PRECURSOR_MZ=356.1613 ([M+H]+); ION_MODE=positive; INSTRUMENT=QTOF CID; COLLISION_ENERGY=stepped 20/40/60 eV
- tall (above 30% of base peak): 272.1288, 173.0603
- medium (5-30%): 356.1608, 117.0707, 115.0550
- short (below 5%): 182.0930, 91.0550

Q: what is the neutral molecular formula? C19H21N3O4. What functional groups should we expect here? amide, methoxy, benzene ring, pyrrolidine, furan. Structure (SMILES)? COC1CC(c2nnc(C)o2)N(C(=O)c2cc3cc(C)c(C)cc3o2)C1.
